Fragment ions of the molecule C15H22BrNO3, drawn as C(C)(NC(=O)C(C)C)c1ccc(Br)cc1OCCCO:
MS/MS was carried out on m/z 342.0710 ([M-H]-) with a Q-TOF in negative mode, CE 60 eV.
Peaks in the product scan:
strong (>30%): 78.9190
medium (5-30%): 86.0612 196.9611
weak (<5%): 170.9440
